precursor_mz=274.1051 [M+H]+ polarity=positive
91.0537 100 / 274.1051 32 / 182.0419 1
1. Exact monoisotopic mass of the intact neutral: 273.0977
2. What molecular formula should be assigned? C13H14F3NO2
3. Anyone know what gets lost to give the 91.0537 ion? C6H8F3NO2
4. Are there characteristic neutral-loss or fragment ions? 91.0537 = benzyl/tropylium
5. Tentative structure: C1C(C(=O)O)C(C(F)(F)F)CN1Cc1ccccc1
6. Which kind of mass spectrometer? Orbitrap ID-X
7. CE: NCE 20%
